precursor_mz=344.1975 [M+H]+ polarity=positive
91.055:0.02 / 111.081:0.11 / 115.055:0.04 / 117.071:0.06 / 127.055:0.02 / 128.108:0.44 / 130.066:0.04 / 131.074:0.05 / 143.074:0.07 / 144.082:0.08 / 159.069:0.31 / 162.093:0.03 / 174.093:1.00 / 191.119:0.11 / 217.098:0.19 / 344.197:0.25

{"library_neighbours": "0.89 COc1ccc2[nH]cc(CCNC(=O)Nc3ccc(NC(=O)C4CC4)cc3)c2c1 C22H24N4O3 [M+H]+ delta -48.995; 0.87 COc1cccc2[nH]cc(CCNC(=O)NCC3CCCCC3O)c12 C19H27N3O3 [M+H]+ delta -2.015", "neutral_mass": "343.1896", "formula": "C19H25N3O3", "smiles": "C(CNC(=O)NC1CC2OCCCC12)c1c[nH]c2cccc(OC)c12", "instrument": "Bruker timsTOF Pro 2", "collision_energy": "stepped 20/40/60 eV", "ccs": "173.9"}
